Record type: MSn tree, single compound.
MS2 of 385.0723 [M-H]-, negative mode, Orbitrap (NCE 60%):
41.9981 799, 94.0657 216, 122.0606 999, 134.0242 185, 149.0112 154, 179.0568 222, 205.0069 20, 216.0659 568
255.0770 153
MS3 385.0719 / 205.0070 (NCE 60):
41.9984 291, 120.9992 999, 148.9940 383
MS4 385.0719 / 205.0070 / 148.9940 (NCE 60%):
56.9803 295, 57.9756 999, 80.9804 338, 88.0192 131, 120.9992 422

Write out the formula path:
C16H13N6O4S-, minus C7H8N4O2 gives C9H5N2O2S-, minus C2H2NO gives C7H3NOS-
1. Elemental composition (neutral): C16H14N6O4S
2. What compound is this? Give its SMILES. Cn1ccnc1C1(CNC(=O)c2cc3cc[nH]c(=O)c3s2)NC(=O)NC1=O
